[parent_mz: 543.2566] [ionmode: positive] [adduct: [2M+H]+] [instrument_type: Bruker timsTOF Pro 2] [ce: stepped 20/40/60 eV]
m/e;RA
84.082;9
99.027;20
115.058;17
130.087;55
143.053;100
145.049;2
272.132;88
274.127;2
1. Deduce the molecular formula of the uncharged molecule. C13H21NO3S
2. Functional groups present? carboxylic acid, amide, thioether, piperidine
3. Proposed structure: O=C(O)C1CCCCN1C(=O)CC1CCSCC1
